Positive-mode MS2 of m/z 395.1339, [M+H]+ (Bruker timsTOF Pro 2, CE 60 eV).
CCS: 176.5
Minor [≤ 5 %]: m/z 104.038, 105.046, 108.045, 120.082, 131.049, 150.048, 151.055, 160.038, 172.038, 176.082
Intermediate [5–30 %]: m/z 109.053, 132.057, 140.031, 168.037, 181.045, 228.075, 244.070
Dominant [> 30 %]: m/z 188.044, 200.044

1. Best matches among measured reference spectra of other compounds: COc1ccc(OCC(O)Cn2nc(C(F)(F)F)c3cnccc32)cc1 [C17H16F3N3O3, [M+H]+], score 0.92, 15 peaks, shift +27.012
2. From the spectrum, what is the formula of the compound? C18H17F3N4O3
3. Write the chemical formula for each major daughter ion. 244.070 C10H9F3N3O+, 228.075 C10H9F3N3+, 200.044 C8H5F3N3+, 188.044 C7H5F3N3+
4. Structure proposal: CC(=O)Nc1ccc(OCC(O)Cn2nc(C(F)(F)F)c3cnccc32)cc1
